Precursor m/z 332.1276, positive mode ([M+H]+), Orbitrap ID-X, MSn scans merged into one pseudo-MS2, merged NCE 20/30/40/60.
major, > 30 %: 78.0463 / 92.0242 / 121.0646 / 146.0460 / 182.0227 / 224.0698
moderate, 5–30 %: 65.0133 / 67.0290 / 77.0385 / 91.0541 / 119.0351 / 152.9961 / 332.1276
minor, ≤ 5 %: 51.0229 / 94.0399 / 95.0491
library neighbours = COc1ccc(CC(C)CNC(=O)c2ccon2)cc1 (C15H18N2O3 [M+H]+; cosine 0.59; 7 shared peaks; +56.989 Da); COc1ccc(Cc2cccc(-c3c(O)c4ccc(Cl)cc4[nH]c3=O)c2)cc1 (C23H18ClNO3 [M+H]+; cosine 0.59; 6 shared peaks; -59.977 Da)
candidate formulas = C16H18ClN5O (+1.0 ppm), C11H23F2N3O2S2 (+1.1 ppm), C15H18N5O2P (+1.5 ppm), C21H17NO3 (-1.6 ppm); 30 CHNOPSFCl formulas within 5 ppm
formula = C16H18ClN5O
rdbe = 10
smiles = COc1ccc(CNc2nc(Cl)nc3c2ncn3C(C)C)cc1
